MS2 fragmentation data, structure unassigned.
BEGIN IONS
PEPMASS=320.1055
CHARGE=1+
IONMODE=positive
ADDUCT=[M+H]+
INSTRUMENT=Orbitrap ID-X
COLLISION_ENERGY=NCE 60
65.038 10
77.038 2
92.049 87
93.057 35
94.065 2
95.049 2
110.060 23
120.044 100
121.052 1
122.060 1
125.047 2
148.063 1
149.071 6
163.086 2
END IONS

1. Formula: C15H17N3O3S
2. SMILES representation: N(CCNC(=O)c1ccc(C)nc1)S(=O)(=O)c1ccccc1
